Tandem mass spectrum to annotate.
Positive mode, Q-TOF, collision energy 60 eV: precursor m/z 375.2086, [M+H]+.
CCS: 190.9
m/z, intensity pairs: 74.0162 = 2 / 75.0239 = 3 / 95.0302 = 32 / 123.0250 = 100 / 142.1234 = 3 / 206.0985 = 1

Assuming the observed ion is [M+H]+, M is 375.2086 - 1.0073 = 374.2013 Da.
formula_candidates=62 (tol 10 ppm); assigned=C21H27FN2O3; error=+2.0 ppm; rdbe=9
Here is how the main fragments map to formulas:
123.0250 C7H4FO+, loss of C14H24N2O2
95.0302 C6H4F+, loss of C15H24N2O3
Fragment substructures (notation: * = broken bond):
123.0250 *C(=O)c1ccc(F)cc1
95.0302 *c1ccc(F)cc1
Best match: 4-[1-(4-fluorobenzoyl)piperidine-3-carbonyl]-octahydro-2H-1,4-benzoxazine (C21H27FN2O3), SMILES O=C(c1ccc(F)cc1)N1CCCC(C(=O)N2CCOC3CCCCC32)C1
Other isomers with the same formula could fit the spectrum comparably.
